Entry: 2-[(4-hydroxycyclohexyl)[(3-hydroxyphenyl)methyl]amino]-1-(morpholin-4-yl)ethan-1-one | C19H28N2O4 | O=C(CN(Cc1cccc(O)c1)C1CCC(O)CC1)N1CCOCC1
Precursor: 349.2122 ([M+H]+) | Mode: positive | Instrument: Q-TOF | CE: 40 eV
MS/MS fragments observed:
>30%: m/z 107.0500
5-30%: m/z 81.0702 88.0760 136.0767 234.1490
<5%: m/z 77.0390 79.0543 251.1397
CCS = 186.8
